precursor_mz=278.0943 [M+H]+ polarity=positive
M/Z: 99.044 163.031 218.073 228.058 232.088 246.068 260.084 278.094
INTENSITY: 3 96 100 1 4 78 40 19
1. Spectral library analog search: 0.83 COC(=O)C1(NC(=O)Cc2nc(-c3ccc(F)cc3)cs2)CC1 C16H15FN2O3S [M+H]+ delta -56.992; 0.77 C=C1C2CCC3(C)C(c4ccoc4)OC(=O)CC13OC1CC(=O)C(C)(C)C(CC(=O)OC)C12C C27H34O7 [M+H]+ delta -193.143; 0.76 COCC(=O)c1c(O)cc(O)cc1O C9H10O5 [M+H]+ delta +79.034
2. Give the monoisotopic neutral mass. 277.0863
3. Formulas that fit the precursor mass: C10H13F2N3O4 (-1.4 ppm), C13H12FN3O3 (+2.7 ppm), C9H11N9S (+4.4 ppm), C9H16F4NO2P (+5.6 ppm); 33 CHNOPSFCl formulas within 10 ppm
4. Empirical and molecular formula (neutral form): C13H12FN3O3
5. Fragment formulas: 260.084 C13H11FN3O2+; 246.068 C12H9FN3O2+; 232.088 C12H11FN3O+; 218.073 C11H9FN3O+; 163.031 C8H4FN2O+
6. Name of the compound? methyl 1-(6-fluoro-1H-1,3-benzodiazole-4-amido)cyclopropane-1-carboxylate
7. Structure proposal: COC(=O)C1(NC(=O)c2cc(F)cc3[nH]cnc23)CC1
8. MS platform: Bruker timsTOF Pro 2
9. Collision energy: 20 eV
10. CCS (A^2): 161.5
